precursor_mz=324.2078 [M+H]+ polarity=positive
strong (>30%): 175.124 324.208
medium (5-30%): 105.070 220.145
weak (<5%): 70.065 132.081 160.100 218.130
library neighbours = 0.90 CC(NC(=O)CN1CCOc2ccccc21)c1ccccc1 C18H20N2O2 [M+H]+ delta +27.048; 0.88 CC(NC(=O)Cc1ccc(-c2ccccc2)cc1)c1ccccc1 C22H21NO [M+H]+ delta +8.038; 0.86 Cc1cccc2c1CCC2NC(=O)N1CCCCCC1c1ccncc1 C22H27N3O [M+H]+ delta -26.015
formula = C20H25N3O
fragments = 220.145 C12H18N3O+, 175.124 C11H15N2+, 105.070 C8H9+
smiles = CC(NC(=O)CN1CCN(c2ccccc2)CC1)c1ccccc1
instrument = Bruker timsTOF Pro 2
collision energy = 20 eV
ccs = 182.5
